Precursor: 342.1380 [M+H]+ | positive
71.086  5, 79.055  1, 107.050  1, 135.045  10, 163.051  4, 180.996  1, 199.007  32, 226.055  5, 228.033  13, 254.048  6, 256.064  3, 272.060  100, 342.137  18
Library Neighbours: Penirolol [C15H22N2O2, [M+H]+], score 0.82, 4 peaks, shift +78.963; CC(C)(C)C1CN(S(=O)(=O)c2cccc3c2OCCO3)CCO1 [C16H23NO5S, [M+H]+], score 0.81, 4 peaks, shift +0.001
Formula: C16H23NO5S
Fragments: 272.060 C11H14NO5S+, 256.064 C11H14NO4S+, 254.048 C11H12NO4S+, 228.033 C9H10NO4S+, 226.055 C10H12NO3S+, 199.007 C8H7O4S+, 135.045 C8H7O2+, 71.086 C5H11+
Rdbe: 6
Groups: carboxylic acid; sulfonamide; benzene ring
Smiles: CCC(C)(C)OC1CN(S(=O)(=O)c2cccc(CC(=O)O)c2)C1
Name: 2-[3-({3-[(2-methylbutan-2-yl)oxy]azetidin-1-yl}sulfonyl)phenyl]acetic acid
Instrument: Bruker timsTOF Pro 2
Collision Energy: 20 eV
